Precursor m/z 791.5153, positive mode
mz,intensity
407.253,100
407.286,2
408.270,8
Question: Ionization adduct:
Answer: [2M+Na]+
Question: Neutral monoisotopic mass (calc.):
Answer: 384.2638
Question: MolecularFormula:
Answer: C21H32N6O
Question: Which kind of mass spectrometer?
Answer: Bruker timsTOF Pro 2
Question: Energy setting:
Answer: 20 eV
Question: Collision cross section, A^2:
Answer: 287.5
